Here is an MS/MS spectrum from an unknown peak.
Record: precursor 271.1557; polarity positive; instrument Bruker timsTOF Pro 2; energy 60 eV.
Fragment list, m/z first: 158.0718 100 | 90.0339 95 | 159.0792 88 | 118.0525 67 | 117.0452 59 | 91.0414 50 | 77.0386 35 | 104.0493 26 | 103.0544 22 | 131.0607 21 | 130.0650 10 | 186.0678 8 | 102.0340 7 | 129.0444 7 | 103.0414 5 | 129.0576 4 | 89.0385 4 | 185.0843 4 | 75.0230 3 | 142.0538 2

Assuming [M+H]+, subtracting the adduct gives 271.1557 - 1.0073 = 270.1484 Da for the neutral.
Even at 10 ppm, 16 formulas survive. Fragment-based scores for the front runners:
C15H18N4O +1.3 ppm, 100%
C12H19FN4O2 -2.9 ppm, 53%
C13H23N2O2P -4.8 ppm, 69%
C8H15FN10 +7.1 ppm, 98%
Assigning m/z 186.0678 as C10H8N3O+ works for C15H18N4O; the same peak has no subformula in C8H15FN10.
Final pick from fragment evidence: C15H18N4O, at +1.3 ppm, RDBE 9.
Product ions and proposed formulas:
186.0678 C10H8N3O+, loss of C5H11N
159.0792 C11H11O+, loss of C4H8N4
158.0718 C9H8N3+, loss of C6H11NO
130.0650 C9H8N+, loss of C6H11N3O
104.0493 C7H6N+, loss of C8H13N3O
102.0340 C7H4N+, loss of C8H15N3O
91.0414 C6H5N+, loss of C9H14N3O
90.0339 C6H4N+, loss of C9H15N3O
77.0386 C6H5+, loss of C9H14N4O; phenyl
Which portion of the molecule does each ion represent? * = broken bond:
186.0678 *C(=O)c1ccc(-c2nnc(C)[nH]2)cc1
158.0718 *c1ccc(-c2nnc(C)[nH]2)cc1
77.0386 *c1ccc(*)cc1
Conclusion: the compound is Cc1nnc(-c2ccc(C(=O)NC3CC3(C)C)cc2)[nH]1, formula C15H18N4O.
